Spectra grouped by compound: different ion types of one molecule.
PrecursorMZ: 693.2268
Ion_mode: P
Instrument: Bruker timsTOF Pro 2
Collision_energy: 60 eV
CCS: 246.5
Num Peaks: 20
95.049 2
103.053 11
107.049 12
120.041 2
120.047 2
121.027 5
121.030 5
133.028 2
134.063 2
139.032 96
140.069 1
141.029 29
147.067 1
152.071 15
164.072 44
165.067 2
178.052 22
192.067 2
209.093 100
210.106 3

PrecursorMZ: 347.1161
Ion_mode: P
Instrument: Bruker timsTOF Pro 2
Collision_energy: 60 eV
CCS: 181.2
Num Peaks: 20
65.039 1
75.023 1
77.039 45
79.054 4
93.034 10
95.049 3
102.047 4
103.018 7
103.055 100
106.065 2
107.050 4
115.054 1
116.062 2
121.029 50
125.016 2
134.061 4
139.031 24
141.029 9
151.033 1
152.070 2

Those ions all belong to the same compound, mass 346.1098 from 693.2268 as [2M+H]+; 346.1088 from 347.1161 as [M+H]+.
Question: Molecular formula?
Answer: C18H19ClN2O3
Question: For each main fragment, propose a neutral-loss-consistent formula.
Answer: from the [M+H]+ precursor, 139.031 C8H8Cl+; 121.029 C7H5O2+; 103.055 C8H7+; 93.034 C6H5O+; 77.039 C6H5+
Question: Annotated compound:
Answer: 4-({[1-(2-chlorophenyl)ethyl]carbamoyl}methoxy)-N-methylbenzamide
Question: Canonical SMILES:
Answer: CNC(=O)c1ccc(OCC(=O)NC(C)c2ccccc2Cl)cc1
